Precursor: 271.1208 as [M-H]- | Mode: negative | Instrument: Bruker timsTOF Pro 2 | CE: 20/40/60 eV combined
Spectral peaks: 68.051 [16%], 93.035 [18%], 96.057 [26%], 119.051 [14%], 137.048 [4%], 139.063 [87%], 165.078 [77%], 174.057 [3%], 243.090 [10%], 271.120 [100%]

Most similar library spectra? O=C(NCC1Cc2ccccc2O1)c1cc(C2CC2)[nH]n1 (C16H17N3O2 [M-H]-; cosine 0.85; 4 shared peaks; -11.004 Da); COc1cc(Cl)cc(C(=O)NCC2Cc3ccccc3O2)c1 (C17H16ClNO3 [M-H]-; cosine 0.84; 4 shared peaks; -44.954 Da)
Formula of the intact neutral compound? C14H16N4O2
Precursor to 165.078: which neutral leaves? C7H6O
Structure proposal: CCn1nncc1C(=O)NCC1Cc2ccccc2O1
